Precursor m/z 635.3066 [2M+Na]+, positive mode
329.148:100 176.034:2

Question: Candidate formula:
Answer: C16H22N2O4
Question: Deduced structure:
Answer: COc1ccnc(C(=O)NCC(C(=O)O)C2CCCCC2)c1
Question: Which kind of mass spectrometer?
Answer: Bruker timsTOF Pro 2
Question: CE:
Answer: 40 eV
Question: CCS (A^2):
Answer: 255.2
